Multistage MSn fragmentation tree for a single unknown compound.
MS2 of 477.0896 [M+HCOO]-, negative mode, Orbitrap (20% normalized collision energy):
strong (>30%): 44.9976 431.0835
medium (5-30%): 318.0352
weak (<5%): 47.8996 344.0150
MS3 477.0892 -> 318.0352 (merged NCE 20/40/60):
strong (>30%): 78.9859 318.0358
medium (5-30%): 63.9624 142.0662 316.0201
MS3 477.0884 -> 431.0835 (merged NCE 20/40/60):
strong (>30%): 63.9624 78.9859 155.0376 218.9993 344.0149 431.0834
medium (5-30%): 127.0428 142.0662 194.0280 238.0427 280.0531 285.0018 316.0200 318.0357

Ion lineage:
C22H22ClN2O6S- -(C6H9NO4)-> C16H13ClNO2S-
C22H22ClN2O6S- -(CH2O2)-> C21H20ClN2O4S-
FORMULA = C21H21ClN2O4S
SMILES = O=C(CS(=O)(=O)c1cn(Cc2ccc(Cl)cc2)c2ccccc12)N1CCOCC1
